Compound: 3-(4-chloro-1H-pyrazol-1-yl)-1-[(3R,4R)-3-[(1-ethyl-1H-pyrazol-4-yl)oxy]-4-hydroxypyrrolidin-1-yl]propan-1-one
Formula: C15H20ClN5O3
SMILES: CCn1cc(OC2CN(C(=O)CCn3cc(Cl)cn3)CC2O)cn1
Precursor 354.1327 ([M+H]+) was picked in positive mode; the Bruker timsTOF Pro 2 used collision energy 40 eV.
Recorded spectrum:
strong (>30%): 252.135 198.124 124.076 113.071
medium (5-30%): 180.113 157.017 111.056 86.061 68.050
weak (<5%): 151.088 85.040
Collision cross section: 189.3
